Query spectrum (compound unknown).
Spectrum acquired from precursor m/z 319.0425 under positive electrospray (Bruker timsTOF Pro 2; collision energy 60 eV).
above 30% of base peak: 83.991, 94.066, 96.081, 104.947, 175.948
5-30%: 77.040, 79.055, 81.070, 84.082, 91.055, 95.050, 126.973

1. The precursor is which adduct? [M+H]+
2. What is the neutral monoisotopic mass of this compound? 318.0344
3. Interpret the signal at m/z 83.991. C3H2NS+
4. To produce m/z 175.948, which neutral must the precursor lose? C7H13NO2
5. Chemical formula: C11H14N2O5S2
6. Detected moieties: carboxylic acid; sulfonamide; pyrrolidine
7. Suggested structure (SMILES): CC12COCC1CN(S(=O)(=O)c1csnc1C(=O)O)C2
